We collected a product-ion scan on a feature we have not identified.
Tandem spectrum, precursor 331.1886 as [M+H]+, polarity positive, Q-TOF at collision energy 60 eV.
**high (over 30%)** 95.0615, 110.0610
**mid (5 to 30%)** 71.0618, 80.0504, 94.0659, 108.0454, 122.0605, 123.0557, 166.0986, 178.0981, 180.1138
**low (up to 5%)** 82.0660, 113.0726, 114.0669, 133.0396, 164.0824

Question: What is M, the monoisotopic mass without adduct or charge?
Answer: 330.1804
Question: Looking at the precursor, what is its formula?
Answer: C16H23N6O2+
Question: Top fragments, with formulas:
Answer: 123.0557 C6H7N2O+; 110.0610 C6H8NO+; 95.0615 C5H7N2+
Question: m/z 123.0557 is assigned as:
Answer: C6H7N2O+
Question: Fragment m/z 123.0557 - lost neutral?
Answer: C10H16N4O
Question: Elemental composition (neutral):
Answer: C16H22N6O2
Question: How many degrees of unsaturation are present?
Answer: 9
Question: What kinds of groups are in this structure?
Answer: amide, phenol, aniline nitrogen, pyrrolidine, pyrazole, pyrimidine
Question: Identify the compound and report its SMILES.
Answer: CN(C)c1nc(O)cc(C2CCN(C(=O)Cc3ccnn3C)C2)n1
Question: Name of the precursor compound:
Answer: 1-{3-[2-(dimethylamino)-6-hydroxypyrimidin-4-yl]pyrrolidin-1-yl}-2-(1-methyl-1H-pyrazol-5-yl)ethan-1-one
